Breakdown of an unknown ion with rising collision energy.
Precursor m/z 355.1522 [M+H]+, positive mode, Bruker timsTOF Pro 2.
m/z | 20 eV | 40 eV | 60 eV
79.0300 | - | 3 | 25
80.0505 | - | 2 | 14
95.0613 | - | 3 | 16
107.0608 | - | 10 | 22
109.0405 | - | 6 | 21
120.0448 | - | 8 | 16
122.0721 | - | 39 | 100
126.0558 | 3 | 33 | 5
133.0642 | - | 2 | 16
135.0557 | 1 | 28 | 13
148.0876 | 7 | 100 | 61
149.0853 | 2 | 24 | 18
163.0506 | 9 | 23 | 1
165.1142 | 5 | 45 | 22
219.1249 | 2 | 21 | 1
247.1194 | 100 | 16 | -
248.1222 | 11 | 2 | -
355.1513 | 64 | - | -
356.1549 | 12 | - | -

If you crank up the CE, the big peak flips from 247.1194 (C12H15N4O2+) to 122.0721 (C6H8N3+).
Write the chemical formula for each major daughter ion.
247.1194 C12H15N4O2+, 219.1249 C11H15N4O+, 165.1142 C8H13N4+, 163.0506 C8H7N2O2+, 148.0876 C8H10N3+, 135.0557 C7H7N2O+, 122.0721 C6H8N3+, 120.0448 C7H6NO+
From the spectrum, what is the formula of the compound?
C17H18N6O3
Can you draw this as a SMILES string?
O=C(CCc1nc(-c2ccoc2)no1)N1CCN(c2cnccn2)CC1
Identity:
3-[3-(furan-3-yl)-1,2,4-oxadiazol-5-yl]-1-[4-(pyrazin-2-yl)piperazin-1-yl]propan-1-one
